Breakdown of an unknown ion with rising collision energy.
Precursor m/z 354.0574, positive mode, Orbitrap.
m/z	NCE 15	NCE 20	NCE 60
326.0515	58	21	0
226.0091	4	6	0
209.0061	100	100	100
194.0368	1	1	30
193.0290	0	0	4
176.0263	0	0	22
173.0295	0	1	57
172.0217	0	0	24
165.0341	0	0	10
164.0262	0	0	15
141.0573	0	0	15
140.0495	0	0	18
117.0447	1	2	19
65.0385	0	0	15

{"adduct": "[M+H]+", "formula": "C17H12ClN5S", "smiles": "Cc1cc(Sc2nnnn2-c2ccccc2)nc2ccc(Cl)cc12"}
